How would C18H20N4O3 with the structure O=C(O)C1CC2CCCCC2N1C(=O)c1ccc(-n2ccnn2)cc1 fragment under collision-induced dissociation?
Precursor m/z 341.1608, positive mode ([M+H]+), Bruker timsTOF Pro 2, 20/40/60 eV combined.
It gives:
ProductMz;Intensity;label
75.023;0.06;C6H3+
89.039;0.25;C7H5+
104.026;0.14;
116.050;0.37;
124.112;0.13;C8H14N+
144.045;1.00;C9H6NO+
172.051;0.35;C9H6N3O+
190.062;0.04;
295.156;0.15;C17H19N4O+
297.172;0.21;C17H21N4O+
313.167;0.03;C17H21N4O2+
341.162;0.81;C18H21N4O3+
CCS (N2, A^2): 183.1
